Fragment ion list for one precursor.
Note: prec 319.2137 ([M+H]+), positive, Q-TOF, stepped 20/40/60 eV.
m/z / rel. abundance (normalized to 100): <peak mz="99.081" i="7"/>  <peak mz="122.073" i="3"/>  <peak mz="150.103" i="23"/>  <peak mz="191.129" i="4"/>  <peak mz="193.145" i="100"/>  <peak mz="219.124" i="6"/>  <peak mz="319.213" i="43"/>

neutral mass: 318.2056
precursor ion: C17H27N4O2+
fragments: 219.124 C11H15N4O+; 193.145 C10H17N4+; 191.129 C10H15N4+; 150.103 C8H12N3+; 99.081 C6H11O+
formula: C17H26N4O2
rdbe: 7
groups: amide; aniline nitrogen; piperazine; pyrazole
smiles: CC1OCCCC1C(=O)N1CCN(c2cc(C3CC3)n[nH]2)CC1
name: 1-(3-cyclopropyl-1H-pyrazol-5-yl)-4-(2-methyloxane-3-carbonyl)piperazine
